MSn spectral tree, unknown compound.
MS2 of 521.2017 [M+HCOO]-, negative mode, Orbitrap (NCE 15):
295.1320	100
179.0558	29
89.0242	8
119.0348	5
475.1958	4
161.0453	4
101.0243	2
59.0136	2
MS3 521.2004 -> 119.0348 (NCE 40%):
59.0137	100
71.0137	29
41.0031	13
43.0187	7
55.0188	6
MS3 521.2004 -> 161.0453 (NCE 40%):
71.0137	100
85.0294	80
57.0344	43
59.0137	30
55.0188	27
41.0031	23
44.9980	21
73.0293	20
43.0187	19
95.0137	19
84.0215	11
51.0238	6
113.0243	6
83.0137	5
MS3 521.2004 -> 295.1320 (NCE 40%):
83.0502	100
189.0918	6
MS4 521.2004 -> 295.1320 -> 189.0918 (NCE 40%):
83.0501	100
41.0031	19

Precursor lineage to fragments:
C26H33O11- -(C22H26O7)-> C4H7O4-
C26H33O11- -(C20H24O6)-> C6H9O5-
C26H33O11- -(C7H14O8)-> C19H19O3- -(C7H6O)-> C12H13O2-
Formula	C25H32O9
Class	Linear diarylheptanoids
Name	1,7-bis(4-hydroxyphenyl)-5-[(2R,3R,4S,5S,6R)-3,4,5-trihydroxy-6-(hydroxymethyl)oxan-2-yl]oxyheptan-3-one
Smiles	O=C(CCc1ccc(O)cc1)CC(CCc1ccc(O)cc1)OC1OC(CO)C(O)C(O)C1O
Reported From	Betula platyphylla, Betula pendula, Alnus japonica and 11 more
